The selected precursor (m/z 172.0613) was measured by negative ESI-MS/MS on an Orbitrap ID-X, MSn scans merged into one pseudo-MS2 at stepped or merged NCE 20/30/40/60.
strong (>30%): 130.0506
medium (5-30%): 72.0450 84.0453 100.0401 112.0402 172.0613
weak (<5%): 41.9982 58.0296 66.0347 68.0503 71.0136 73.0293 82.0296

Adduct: [M-H]-
Neutral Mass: 173.0688
Precursor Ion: C7H10NO4-
Fragments: 130.0506 C5H8NO3-; 112.0402 C5H6NO2-; 100.0401 C4H6NO2-; 84.0453 C4H6NO-; 72.0450 C3H6NO-
Neutral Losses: C2H2O (ketene) to 130.0506
Diagnostic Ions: 41.9982 = cyanate
Formula: C7H11NO4
Rdbe: 3
Class: Amino acids, peptides, and analogues
Groups: carboxylic acid; amide; alcohol; pyrrolidine
Smiles: C1C(O)CN(C(C)=O)C1C(=O)O
